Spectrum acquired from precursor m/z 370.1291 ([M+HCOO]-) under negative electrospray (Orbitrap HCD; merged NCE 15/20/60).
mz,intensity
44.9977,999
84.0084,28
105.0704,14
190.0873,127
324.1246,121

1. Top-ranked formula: C19H19NO4
2. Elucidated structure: Cc1cccc(CC(=O)NCC(O)c2ccc(-c3ccco3)o2)c1
